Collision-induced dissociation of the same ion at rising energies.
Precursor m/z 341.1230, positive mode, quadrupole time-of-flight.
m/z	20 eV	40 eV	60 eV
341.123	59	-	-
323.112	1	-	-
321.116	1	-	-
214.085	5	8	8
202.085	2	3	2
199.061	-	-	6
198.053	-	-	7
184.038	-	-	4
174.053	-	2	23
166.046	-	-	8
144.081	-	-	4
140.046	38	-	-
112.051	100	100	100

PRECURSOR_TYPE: [M+H]+. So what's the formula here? C15H15F3N4O2. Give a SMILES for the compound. Cn1cnn(CC(=O)N2CCCc3c2cccc3C(F)(F)F)c1=O.
